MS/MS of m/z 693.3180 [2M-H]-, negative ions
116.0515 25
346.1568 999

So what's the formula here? C21H21N3O2. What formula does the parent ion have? C42H41N6O4-. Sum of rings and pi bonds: 13. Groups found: amide; benzene ring; indole; pyrrolidine. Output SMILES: O=C(NCc1ccc(C(=O)N2CCCC2)cc1)c1c[nH]c2ccccc12. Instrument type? Bruker timsTOF Pro 2. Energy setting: stepped 20/40/60 eV. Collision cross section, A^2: 261.7.
